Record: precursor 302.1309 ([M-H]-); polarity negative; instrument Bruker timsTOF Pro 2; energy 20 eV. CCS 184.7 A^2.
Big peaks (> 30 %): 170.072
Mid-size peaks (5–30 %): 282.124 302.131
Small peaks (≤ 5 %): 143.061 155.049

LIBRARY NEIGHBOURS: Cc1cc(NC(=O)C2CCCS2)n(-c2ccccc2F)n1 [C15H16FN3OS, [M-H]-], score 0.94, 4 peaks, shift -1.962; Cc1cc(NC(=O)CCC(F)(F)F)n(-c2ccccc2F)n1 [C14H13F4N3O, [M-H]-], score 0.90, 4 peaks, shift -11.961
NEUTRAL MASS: 303.1383
FORMULA: C16H18FN3O2
NEUTRAL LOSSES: FH (hydrogen fluoride) to 282.124
GROUPS: amide, benzene ring, pyrazole, aryl fluoride
NAME: N-[1-(2-fluorophenyl)-3-methyl-1H-pyrazol-5-yl]oxane-4-carboxamide
SMILES: Cc1cc(NC(=O)C2CCOCC2)n(-c2ccccc2F)n1
